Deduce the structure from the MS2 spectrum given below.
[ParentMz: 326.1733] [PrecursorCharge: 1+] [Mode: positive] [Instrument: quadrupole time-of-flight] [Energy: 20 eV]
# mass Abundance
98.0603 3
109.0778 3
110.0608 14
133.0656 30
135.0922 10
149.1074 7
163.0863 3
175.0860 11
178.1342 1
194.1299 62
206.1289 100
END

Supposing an [M+H]+ ion, M works out to 326.1733 - 1.0073 = 325.1660 Da.
My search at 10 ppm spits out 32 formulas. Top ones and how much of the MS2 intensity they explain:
C13H20FN7O2 -0.7 ppm, 100%
C14H24N5O2P -2.3 ppm, 100%
C15H24ClN5O -2.8 ppm, 100%
C16H19N7O +2.8 ppm, 100%
C15H23N3O5 +6.9 ppm, 100%
Coverage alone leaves C16H19N7O and C15H23N3O5 tied. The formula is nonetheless C16H19N7O (+2.8 ppm, RDBE 11).
Interpreting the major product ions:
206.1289 C11H16N3O+, loss of C5H4N4
194.1299 C10H16N3O+, loss of C6H4N4
175.0860 C10H11N2O+, loss of C6H9N5
163.0863 C9H11N2O+, loss of C7H9N5
149.1074 C9H13N2+, loss of C7H7N5O
135.0922 C8H11N2+, loss of C8H9N5O
110.0608 C6H8NO+, loss of C10H12N6
109.0778 C6H9N2+, loss of C10H11N5O
Annotated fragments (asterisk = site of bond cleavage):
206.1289 *CC1CC(=O)N(C)C1c1cnn(C)c1C
194.1299 *C1CC(=O)N(C)C1c1cnn(C)c1C
110.0608 *CC1CC(=O)N(C)C1*
109.0778 *C(*)c1cnn(C)c1C
The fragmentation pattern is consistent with n1(C)ncc(C2C(CNc3nccnc3C#N)CC(=O)N2C)c1C, formula C16H19N7O.
